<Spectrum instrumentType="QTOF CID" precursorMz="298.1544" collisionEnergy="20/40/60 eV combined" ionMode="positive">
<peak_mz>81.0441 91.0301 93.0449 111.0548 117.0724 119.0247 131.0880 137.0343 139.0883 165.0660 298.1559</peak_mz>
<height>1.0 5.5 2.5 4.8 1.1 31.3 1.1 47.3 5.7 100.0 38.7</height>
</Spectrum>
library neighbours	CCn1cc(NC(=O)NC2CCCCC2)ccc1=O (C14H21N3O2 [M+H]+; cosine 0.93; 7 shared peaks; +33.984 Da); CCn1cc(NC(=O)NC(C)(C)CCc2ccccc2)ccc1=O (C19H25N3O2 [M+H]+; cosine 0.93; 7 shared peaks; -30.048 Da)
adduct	[M+H]+
neutral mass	297.1477
candidate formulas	C17H19N3O2 (-2.0 ppm), C10H24FN5S2 (+4.7 ppm), C12H25ClFN3S (+9.9 ppm); 22 CHNOPSFCl formulas within 10 ppm
formula	C17H19N3O2
smiles	CCn1cc(NC(=O)NC2Cc3ccccc3C2)ccc1=O
name	3-(2,3-dihydro-1H-inden-2-yl)-1-(1-ethyl-6-oxo-1,6-dihydropyridin-3-yl)urea
